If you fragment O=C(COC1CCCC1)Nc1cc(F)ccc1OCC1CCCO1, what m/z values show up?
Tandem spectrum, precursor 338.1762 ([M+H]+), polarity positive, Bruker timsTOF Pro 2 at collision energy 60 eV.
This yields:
Intense (over 30%): 83.030 [C5H4F+], 85.065 [C5H9O+], 98.041 [C5H5FN+], 110.041 [C6H5FN+], 111.025 [C6H4FO+], 128.051 [C6H7FNO+], 138.036 [C7H5FNO+], 152.051 [C8H7FNO+] | Moderate (5 to 30%): 95.030 [C6H4F+], 109.046 [C7H6F+], 112.056 [C6H7FN+], 113.040 [C6H6FO+], 124.056 [C7H7FN+], 126.035 [C6H5FNO+], 140.051 [C7H7FNO+], 150.036 [C8H5FNO+]
Collision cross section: 180.7
